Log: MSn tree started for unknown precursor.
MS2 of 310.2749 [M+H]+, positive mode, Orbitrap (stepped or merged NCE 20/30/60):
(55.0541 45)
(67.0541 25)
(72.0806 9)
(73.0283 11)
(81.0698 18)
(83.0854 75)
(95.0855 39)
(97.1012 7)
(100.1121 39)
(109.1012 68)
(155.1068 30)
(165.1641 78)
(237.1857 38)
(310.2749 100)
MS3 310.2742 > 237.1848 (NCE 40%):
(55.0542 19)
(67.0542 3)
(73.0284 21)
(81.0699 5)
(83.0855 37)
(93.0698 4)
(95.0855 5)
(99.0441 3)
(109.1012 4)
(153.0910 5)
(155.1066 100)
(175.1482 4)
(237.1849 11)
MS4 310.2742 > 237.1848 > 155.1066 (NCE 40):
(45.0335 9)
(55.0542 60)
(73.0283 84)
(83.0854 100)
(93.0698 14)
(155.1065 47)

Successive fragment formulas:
C19H36NO2+ -(C4H11N)-> C15H25O2+ -(C6H10)-> C9H15O2+
Q: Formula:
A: C19H35NO2
Q: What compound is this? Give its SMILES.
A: CCN(CC)CCOC(=O)C1(C2CCCCC2)CCCCC1
Q: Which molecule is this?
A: dicyclomine
